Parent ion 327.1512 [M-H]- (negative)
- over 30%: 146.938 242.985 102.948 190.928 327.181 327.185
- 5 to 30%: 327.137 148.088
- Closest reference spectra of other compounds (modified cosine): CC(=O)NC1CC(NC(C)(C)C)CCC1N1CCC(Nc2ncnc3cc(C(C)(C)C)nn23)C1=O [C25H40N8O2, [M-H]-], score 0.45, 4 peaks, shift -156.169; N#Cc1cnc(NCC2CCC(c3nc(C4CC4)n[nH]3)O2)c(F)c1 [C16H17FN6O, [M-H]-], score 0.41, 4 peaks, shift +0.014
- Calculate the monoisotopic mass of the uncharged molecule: 328.1587
- What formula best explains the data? C19H21FN2O2
- What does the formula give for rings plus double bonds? 10
- Proposed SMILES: CC(Cc1ccccc1F)NC(=O)NC1Cc2ccccc2C1O
- MS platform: Orbitrap ID-X
- Energy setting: stepped or merged NCE 20/30/60
